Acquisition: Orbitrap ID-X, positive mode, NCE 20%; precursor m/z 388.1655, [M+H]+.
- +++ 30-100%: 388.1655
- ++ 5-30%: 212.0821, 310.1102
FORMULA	C23H21N3O3
FRAGMENTS	310.1102 C21H14N2O+
SMILES	COc1cc2ncnc(Nc3ccc(Oc4ccccc4)cc3C)c2cc1OC
NAME	APS-2-79
